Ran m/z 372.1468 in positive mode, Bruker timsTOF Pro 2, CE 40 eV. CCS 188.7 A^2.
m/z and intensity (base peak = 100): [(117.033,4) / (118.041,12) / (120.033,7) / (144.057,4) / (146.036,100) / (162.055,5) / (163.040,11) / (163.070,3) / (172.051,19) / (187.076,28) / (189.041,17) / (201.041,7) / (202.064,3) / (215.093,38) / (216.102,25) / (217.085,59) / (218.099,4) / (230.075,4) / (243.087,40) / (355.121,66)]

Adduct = [M+H]+
Neutral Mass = 371.1394
Neutral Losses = H3N (ammonia) to 355.121
Formula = C18H18FN5O3
Smiles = CCC(CNC(=O)c1ccnc2c(C(N)=O)cnn12)Oc1ccccc1F
